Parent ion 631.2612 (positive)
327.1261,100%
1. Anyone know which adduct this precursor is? [2M+Na]+
2. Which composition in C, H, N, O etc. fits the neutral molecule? C15H20N4OS
3. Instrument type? Bruker timsTOF Pro 2
4. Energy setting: 20/40/60 eV combined
5. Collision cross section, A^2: 246.0
